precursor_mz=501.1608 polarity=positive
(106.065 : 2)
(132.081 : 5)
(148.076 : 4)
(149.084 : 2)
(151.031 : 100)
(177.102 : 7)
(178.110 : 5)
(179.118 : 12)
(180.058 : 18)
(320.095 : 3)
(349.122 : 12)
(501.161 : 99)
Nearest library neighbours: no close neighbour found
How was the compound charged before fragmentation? [M+H]+
Molecular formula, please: C26H29ClN2O4S
Name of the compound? kn-93
Proposed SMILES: COc1ccc(S(=O)(=O)N(CCO)c2ccccc2CN(C)CC=Cc2ccc(Cl)cc2)cc1
Instrument: Orbitrap ID-X
Energy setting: NCE 20%
